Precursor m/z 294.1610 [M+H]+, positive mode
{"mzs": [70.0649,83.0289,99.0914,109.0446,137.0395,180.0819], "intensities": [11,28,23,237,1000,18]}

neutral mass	293.1540
formula	C15H20FN3O2
fragments	137.0395 C8H6FO+; 109.0446 C7H6F+
smiles	CNC(=O)CN1CCN(C(=O)c2cc(C)ccc2F)CC1
instrument	Orbitrap ID-X
collision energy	60% (normalized)
